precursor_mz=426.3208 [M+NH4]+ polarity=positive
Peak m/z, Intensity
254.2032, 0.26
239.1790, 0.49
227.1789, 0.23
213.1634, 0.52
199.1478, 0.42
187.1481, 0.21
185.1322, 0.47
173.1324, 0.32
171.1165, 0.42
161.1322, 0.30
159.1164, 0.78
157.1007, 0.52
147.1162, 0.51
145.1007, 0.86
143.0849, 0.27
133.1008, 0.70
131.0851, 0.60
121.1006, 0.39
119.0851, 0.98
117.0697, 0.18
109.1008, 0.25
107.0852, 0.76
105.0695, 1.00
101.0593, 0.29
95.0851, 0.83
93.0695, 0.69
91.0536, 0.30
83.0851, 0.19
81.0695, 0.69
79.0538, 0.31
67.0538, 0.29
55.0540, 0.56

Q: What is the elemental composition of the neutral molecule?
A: C24H40O5
Q: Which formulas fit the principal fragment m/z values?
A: 159.1164 C12H15+; 145.1007 C11H13+; 133.1008 C10H13+; 119.0851 C9H11+; 107.0852 C8H11+; 105.0695 C8H9+; 95.0851 C7H11+; 93.0695 C7H9+
Q: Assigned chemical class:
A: Steroids and steroid derivatives / Bile acids, alcohols and derivatives
Q: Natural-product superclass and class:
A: Terpenoids / Steroids / Cholane steroids
Q: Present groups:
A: carboxylic acid; alcohol; steroid-type tetracycle
Q: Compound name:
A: cholic acid
Q: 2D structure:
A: CC(CCC(=O)O)C1CCC2C3C(O)CC4CC(O)CCC4(C)C3CC(O)C12C
Q: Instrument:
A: Orbitrap ID-X
Q: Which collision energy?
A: NCE 60%
